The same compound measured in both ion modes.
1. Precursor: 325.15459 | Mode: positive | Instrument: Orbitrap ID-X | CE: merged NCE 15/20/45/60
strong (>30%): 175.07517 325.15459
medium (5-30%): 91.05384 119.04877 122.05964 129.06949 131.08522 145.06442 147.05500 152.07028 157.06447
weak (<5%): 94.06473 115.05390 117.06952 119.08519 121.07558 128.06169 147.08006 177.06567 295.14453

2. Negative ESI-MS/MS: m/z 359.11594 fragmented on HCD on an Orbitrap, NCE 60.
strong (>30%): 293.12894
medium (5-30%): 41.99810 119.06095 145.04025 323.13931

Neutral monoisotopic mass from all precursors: 324.1473 from 325.15459 as [M+H]+, 324.1465 from 359.11594 as [M+Cl]-.
{"formula": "C19H20N2O3", "fragments": "from the [M+H]+ precursor, 175.07517 C11H11O2+; 145.06442 C10H9O+; 122.05964 C7H8NO+; 119.04877 C8H7O+; 91.05384 C7H7+", "smiles": "O=C(Nc1cnc2c(c1)COCC2)c1cccc(C2CCOC2)c1"}
